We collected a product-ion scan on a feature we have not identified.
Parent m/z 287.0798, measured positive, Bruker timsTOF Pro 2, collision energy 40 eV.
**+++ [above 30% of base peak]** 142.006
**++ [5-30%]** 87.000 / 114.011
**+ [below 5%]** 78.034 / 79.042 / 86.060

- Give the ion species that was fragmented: [M+H]+
- What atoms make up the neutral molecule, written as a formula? C12H15ClN2O4
- Write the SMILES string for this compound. Cn1cc(Cl)cc1C(=O)N1CCOCC1CC(=O)O
- Identity: 2-[4-(4-chloro-1-methyl-1H-pyrrole-2-carbonyl)morpholin-3-yl]acetic acid
